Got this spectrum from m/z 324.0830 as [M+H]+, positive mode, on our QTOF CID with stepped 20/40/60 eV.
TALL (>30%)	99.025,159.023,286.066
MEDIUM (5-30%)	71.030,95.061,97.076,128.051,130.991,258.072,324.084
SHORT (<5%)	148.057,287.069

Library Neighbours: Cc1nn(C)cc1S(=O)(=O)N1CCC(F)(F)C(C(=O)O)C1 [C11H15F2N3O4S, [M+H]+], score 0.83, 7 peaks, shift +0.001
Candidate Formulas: C19H11F2NO2 (-0.2 ppm), C11H15F2N3O4S (+1.8 ppm), C9H19ClFNO8 (-8.0 ppm), C11H12F3N3O5 (+8.7 ppm), C17H13N3O2S (+8.9 ppm); 75 CHNOPSFCl formulas within 10 ppm
Formula: C11H15F2N3O4S
Fragments: 148.057 C6H8F2NO+, 130.991 C3H3N2O2S+, 128.051 C6H7FNO+, 99.025 C5H4FO+, 97.076 C5H9N2+, 71.030 C4H4F+
Smiles: CCn1cc(S(=O)(=O)N2CCC(F)(F)C(C(=O)O)C2)cn1
